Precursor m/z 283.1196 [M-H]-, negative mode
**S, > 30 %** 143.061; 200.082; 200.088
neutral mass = 284.1273
formula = C15H16N4O2
fragments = 200.082 C11H10N3O-; 143.061 C9H7N2-
smiles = O=C(CNC(=O)NC1CC1)Nc1cnc2ccccc2c1
name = 2-[(cyclopropylcarbamoyl)amino]-N-(quinolin-3-yl)acetamide
instrument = Bruker timsTOF Pro 2
collision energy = 20/40 eV combined
ccs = 171.2
